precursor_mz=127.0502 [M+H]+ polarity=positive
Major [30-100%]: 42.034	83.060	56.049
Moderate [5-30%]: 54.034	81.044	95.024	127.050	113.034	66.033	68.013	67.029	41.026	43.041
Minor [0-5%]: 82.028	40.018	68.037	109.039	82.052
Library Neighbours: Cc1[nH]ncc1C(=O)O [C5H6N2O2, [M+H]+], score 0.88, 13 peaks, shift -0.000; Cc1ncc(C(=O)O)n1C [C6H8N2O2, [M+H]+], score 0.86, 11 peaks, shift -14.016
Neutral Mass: 126.0429
Formula: C5H6N2O2
Precursor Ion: C5H7N2O2+
Smiles: Cn1cncc1C(=O)O
Instrument: Orbitrap ID-X
Collision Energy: NCE 60%
